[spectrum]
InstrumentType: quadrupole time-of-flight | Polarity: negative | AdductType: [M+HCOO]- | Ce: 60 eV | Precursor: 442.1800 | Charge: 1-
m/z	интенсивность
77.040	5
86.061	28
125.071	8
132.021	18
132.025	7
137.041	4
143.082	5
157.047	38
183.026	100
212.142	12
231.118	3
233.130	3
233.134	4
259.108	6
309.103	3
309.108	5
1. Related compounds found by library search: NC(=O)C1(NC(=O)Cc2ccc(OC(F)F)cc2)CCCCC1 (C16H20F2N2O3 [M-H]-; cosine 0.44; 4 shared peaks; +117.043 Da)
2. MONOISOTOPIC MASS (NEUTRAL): 397.1813
3. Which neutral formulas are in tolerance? C11H27ClF3N7O3 (+0.5 ppm), C19H25F2N3O4 (+1.2 ppm), C13H26F2N7O3P (+3.8 ppm), C17H30F3N3S2 (-3.8 ppm), C14H28FN5O5S (+5.7 ppm); 83 CHNOPSFCl formulas within 10 ppm
4. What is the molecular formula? C19H25F2N3O4
5. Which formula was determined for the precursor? C20H26F2N3O6-
6. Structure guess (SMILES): C1CN(C(=O)NC2CCN(C(=O)Cc3ccc(OC(F)F)cc3)CC2)CCO1
